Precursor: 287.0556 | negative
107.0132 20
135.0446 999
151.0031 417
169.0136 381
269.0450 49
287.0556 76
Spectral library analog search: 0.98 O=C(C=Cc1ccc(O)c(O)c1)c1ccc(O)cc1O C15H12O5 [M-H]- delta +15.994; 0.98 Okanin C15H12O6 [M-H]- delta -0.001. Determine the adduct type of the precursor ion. [M-H]-. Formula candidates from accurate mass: C10H19Cl2FN2S (-0.4 ppm), C15H12O6 (-1.8 ppm), C14H7F3N4 (+2.1 ppm), C10H12F4O5 (+2.7 ppm), C10H21ClO3S2 (+2.8 ppm); 27 CHNOPSFCl formulas within 5 ppm. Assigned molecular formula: C15H12O6. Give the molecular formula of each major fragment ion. 269.0450 C15H9O5-; 151.0031 C7H3O4-; 135.0446 C8H7O2-. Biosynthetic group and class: Shikimates and Phenylpropanoids; Flavonoids; Flavanones. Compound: Isookanin. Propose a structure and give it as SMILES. O=C1CC(c2ccc(O)c(O)c2)Oc2c1ccc(O)c2O. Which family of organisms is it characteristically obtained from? Fabaceae. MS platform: Orbitrap ID-X. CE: NCE 30.
